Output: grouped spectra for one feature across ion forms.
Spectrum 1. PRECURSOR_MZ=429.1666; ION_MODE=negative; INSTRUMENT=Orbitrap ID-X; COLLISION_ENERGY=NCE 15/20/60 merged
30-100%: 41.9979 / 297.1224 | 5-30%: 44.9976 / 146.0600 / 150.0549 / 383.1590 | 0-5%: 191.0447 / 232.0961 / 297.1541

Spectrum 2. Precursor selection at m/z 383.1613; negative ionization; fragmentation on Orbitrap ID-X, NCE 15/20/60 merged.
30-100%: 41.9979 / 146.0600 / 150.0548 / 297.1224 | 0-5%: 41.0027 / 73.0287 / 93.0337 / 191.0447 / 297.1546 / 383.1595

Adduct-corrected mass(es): 384.1684 from 429.1666 as [M+HCOO]-, 384.1686 from 383.1613 as [M-H]-.
What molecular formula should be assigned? C21H24N2O5. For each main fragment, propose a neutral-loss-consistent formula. from the [M-H]- precursor, 41.9979 CNO-. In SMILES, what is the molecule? c1cccc(CC(NC(=O)c2ccc(OC)cc2)C(=O)NCCC(=O)OC)c1.
